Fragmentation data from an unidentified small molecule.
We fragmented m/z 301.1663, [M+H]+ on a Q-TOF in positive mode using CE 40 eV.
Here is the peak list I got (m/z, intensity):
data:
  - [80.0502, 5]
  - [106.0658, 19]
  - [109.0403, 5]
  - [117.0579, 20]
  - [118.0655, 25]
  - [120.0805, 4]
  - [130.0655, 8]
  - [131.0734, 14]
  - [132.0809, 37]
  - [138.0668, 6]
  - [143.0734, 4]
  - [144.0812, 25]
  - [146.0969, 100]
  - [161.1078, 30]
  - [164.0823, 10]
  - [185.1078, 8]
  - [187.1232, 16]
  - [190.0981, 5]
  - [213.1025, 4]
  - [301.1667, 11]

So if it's [M+H]+, the molecule itself is 301.1663 - 1.0073 = 300.1590 Da.
10 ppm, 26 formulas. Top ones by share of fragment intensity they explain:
C16H20N4O2 +1.3 ppm, 97%
C13H21FN4O3 -2.5 ppm, 78%
C9H17FN10O +6.5 ppm, 97%
C14H19F3N4 +9.5 ppm, 86%
C13H24N4O2S -9.9 ppm, 77%
Equal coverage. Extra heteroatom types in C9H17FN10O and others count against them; C16H20N4O2 stands (+1.3 ppm, RDBE 9).
MS2 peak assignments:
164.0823 C8H10N3O+, loss of C8H11NO
161.1078 C10H13N2+, loss of C6H8N2O2
146.0969 C10H12N+, loss of C6H9N3O2
144.0812 C10H10N+, loss of C6H11N3O2
132.0809 C9H10N+, loss of C7H11N3O2
131.0734 C9H9N+, loss of C7H12N3O2
118.0655 C8H8N+, loss of C8H13N3O2
117.0579 C8H7N+, loss of C8H14N3O2
106.0658 C7H8N+, loss of C9H13N3O2
Structural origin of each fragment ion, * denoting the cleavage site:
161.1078 *N1CCC(c2ccccn2)CC1
146.0969 *CCC(CC*)c1ccccn1
144.0812 *CCC(CC*)c1ccccn1
Structure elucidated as COCc1nc(O)cc(N2CCC(c3ccccn3)CC2)n1; its formula is C16H20N4O2.
